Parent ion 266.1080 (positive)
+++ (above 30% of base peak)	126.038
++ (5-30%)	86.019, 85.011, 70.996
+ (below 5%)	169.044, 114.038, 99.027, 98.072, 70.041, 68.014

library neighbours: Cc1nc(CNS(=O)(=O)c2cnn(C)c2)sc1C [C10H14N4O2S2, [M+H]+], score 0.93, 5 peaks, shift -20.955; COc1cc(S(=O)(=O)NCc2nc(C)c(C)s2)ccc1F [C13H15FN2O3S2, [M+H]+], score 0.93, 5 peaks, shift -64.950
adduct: [M+H]+
formula: C11H15N5OS
groups: amide, thiazole
smiles: CCn1nncc1C(=O)NCc1nc(C)c(C)s1
instrument: Bruker timsTOF Pro 2
collision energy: 40 eV
